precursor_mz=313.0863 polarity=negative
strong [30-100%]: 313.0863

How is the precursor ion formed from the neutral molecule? [M-H]-. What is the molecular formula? C13H18N2O5S. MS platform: Orbitrap ID-X. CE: NCE 20%.
